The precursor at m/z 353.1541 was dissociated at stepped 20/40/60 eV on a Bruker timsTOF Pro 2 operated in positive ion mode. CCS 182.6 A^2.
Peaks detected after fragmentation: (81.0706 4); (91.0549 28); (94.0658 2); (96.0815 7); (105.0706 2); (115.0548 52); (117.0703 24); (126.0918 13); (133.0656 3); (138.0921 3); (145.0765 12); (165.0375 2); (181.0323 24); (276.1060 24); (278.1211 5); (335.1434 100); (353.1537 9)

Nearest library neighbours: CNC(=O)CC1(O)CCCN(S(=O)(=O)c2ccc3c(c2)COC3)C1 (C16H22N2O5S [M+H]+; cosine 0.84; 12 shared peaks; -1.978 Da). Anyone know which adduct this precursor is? [M+H]+. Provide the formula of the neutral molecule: C17H24N2O4S. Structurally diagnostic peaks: 91.0549 = benzyl/tropylium. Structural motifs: amide; alcohol; sulfonamide; benzene ring; piperidine. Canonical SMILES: CNC(=O)CC1(O)CCCN(S(=O)(=O)c2ccc(C3CC3)cc2)C1.
